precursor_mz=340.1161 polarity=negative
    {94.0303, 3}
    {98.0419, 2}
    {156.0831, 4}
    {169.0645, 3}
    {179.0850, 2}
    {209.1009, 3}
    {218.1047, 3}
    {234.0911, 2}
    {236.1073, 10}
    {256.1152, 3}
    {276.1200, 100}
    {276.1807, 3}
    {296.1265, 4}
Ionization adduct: [M-H]-
Composition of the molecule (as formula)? C17H18F3NO3
Structural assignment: O=C(C1CCCc2ccccc21)N1CCC(C(=O)O)(C(F)(F)F)C1
Instrument: Bruker timsTOF Pro 2
CE: stepped 20/40/60 eV
CCS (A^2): 176.8
